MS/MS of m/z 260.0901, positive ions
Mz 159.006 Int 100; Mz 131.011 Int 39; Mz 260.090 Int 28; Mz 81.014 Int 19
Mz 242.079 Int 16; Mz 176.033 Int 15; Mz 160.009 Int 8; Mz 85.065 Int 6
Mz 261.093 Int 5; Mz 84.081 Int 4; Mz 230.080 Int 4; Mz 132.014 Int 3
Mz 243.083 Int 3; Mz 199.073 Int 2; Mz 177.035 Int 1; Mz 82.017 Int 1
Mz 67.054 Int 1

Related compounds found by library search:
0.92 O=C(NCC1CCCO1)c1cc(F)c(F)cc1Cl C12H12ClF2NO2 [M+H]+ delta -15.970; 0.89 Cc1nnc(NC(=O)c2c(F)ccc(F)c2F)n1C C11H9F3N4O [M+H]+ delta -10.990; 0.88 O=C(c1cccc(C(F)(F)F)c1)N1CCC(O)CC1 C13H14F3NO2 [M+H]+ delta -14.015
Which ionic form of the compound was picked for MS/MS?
[M+H]+
Exact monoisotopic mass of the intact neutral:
259.0820
Top-ranked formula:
C12H12F3NO2
Identify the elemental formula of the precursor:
C12H13F3NO2+
Fragment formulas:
242.079 C12H11F3NO+; 176.033 C7H5F3NO+; 159.006 C7H2F3O+; 131.011 C6H2F3+; 85.065 C5H9O+
SMILES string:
c1(F)ccc(F)c(F)c1C(=O)NC1CCOC1C
Annotated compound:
2,3,6-trifluoro-N-(2-methyloxolan-3-yl)benzamide
Instrument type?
Bruker timsTOF Pro 2
Collision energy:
20/40/60 eV combined
Collision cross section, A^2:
146.9
